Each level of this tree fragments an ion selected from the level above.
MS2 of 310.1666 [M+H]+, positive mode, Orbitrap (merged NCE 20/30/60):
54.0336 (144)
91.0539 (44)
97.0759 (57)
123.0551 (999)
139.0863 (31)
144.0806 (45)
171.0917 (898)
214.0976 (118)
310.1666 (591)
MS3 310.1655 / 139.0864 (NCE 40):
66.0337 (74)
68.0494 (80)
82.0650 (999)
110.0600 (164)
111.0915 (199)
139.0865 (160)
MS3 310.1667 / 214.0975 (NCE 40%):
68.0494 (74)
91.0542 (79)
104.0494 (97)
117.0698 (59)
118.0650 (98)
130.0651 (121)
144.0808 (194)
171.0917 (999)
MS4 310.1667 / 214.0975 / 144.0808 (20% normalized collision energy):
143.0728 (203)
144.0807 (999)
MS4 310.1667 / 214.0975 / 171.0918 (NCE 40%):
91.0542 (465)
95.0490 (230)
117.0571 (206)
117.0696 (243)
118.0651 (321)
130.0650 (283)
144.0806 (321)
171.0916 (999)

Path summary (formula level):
C17H20N5O+, minus C5H8N2 gives C12H12N3O+, minus CHNO gives C11H11N2+
{"formula": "C17H19N5O", "smiles": "Cc1cc(C(=O)NCCc2ccn(-c3ccccc3)n2)n(C)n1"}
